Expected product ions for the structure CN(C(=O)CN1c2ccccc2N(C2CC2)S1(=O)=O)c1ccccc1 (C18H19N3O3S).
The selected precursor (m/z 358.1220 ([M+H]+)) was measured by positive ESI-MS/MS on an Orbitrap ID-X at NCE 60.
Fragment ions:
m/z 42.034 7 C2H4N+ | 79.054 4 C6H7+ | 91.054 36 C7H7+ | 92.049 8 C6H6N+ | 104.049 3 C7H6N+ | 106.065 3 C7H8N+ | 118.065 5 C8H8N+ | 119.060 21 C7H7N2+ | 120.081 100 C8H10N+ | 130.065 9 C9H8N+ | 131.060 56 C8H7N2+ | 132.068 3 C8H8N2+ | 132.081 3 C9H10N+ | 144.068 4 C9H8N2+ | 145.076 5 C9H9N2+ | 146.084 3 C9H10N2+ | 148.076 17 C9H10NO+ | 159.055 4 C9H7N2O+ | 159.092 90 C10H11N2+ | 266.130 6
